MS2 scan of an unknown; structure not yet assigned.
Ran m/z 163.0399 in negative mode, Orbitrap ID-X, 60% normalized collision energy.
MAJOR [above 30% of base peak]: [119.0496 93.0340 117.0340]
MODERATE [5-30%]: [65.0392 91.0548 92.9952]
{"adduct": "[M-H]-", "neutral_mass": "164.0473", "precursor_ion": "C9H7O3-", "fragments": "119.0496 C8H7O-, 117.0340 C8H5O-, 93.0340 C6H5O-, 91.0548 C7H7-, 65.0392 C5H5-", "neutral_losses": "CO2 (carbon dioxide) to 119.0496, CH2O2 (formic acid (or H2O + CO)) to 117.0340", "formula": "C9H8O3", "rdbe": "6", "groups": "carboxylic acid, benzene ring", "smiles": "O=C(O)C1Cc2ccccc2O1"}
